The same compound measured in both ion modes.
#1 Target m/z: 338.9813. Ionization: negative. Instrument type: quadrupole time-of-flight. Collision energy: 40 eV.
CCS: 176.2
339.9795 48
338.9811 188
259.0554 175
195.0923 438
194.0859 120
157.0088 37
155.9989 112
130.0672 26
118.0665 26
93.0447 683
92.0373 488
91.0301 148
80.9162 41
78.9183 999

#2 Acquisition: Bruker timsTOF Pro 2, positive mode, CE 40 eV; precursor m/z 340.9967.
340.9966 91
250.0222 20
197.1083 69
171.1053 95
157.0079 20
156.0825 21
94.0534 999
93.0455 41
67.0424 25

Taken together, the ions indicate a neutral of 339.9886 from 338.9813 as [M-H]-, 339.9894 from 340.9967 as [M+H]+.
FORMULA	C13H13BrN2O2S
FRAGMENTS	from the [M-H]- precursor, 259.0554 C13H11N2O2S-, 93.0447 C5H5N2-, 92.0373 C5H4N2-, 91.0301 C5H3N2-, 78.9183 Br-
SMILES	Cc1cc(Br)c(S(=O)(=O)Nc2cccnc2)cc1C
NAME	2-bromo-4,5-dimethyl-N-(pyridin-3-yl)benzene-1-sulfonamide
